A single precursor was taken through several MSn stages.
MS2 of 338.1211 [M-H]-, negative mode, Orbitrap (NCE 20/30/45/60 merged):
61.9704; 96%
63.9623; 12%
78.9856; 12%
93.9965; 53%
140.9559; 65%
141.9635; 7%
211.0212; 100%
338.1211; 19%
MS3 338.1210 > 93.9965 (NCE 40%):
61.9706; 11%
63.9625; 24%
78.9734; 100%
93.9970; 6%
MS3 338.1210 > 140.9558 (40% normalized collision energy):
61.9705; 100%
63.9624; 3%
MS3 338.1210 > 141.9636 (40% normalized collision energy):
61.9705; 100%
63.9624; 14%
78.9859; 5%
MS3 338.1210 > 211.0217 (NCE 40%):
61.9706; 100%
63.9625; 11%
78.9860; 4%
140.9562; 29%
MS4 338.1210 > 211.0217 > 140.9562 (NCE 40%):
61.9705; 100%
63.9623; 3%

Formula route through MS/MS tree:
C12H24N3O4S2- -(C11H21N2O)-> CH3NO3S2-
C12H24N3O4S2- -(C11H20N2O)-> CH4NO3S2-
C12H24N3O4S2- -(C7H13NO)-> C5H11N2O3S2- -(C4H8N)-> CH3NO3S2-
formula: C12H25N3O4S2
smiles: CCC(C)(C)CNC(=O)N1CCS(=O)(=NS(C)(=O)=O)CC1
